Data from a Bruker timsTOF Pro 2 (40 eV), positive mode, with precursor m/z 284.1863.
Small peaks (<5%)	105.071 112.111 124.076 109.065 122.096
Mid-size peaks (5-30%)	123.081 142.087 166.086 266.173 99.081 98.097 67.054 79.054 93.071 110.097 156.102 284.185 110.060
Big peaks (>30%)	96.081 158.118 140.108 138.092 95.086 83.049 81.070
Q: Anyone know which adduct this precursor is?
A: [M+H]+
Q: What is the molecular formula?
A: C15H25NO4
Q: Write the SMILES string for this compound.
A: O=C(O)CC1CCCN(C(=O)CC2CCOCC2)CC1
Q: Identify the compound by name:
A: 2-{1-[2-(oxan-4-yl)acetyl]azepan-4-yl}acetic acid
